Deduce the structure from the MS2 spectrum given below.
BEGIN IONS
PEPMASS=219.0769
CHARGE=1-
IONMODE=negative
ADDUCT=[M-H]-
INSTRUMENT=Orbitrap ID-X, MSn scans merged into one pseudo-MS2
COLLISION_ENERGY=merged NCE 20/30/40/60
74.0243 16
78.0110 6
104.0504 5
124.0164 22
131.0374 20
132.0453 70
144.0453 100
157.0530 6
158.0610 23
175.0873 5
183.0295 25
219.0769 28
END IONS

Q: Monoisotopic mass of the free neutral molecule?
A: 220.0848
Q: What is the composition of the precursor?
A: C11H11N2O3-
Q: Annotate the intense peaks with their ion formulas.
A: 175.0873 C10H11N2O-; 158.0610 C10H8NO-; 157.0530 C10H7NO-; 144.0453 C9H6NO-; 132.0453 C8H6NO-; 131.0374 C8H5NO-; 104.0504 C7H6N-; 74.0243 C2H4NO2-
Q: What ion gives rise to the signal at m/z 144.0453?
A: C9H6NO-
Q: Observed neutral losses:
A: CO2 (carbon dioxide) to 175.0873; C2H5NO2 (glycine) to 144.0453
Q: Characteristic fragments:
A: 74.0243 = glycinate
Q: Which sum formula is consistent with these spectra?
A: C11H12N2O3
Q: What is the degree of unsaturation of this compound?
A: 7
Q: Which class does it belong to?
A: Indoles and derivatives / Tryptamines and derivatives
Q: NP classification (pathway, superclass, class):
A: Amino acids and Peptides; Small peptides
Q: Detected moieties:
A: carboxylic acid, phenol, primary amine, benzene ring, indole
Q: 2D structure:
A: NC(Cc1c[nH]c2ccc(O)cc12)C(=O)O
Q: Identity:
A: 5-hydroxy-L-tryptophan
